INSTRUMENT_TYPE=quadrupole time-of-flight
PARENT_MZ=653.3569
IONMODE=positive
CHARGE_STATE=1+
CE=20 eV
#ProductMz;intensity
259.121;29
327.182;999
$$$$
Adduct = [2M+H]+
Neutral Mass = 326.1743
Formula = C18H22N4O2
Precursor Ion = C36H45N8O4+
Smiles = n1cnn(-c2cccc(OCC(=O)N(C3CC3)C(C)C3CC3)c2)c1
